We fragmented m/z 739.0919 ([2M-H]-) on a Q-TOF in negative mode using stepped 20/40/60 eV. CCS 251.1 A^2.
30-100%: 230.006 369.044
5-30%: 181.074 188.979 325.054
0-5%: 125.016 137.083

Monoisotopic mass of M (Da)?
370.0503
Which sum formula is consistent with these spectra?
C14H15ClN4O4S
Formula, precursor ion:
C28H29Cl2N8O8S2-
Annotate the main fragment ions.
181.074 C7H9N4O2-; 137.083 C6H9N4-; 125.016 C7H6Cl-
Substructure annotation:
carboxylic acid, sulfonamide, benzene ring, aryl chloride
Candidate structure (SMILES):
Cc1nnc2n1CC(C(=O)O)N(S(=O)(=O)Cc1ccc(Cl)cc1)C2
Can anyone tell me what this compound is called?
7-[(4-chlorophenyl)methanesulfonyl]-3-methyl-5H,6H,7H,8H-[1,2,4]triazolo[4,3-a]pyrazine-6-carboxylic acid
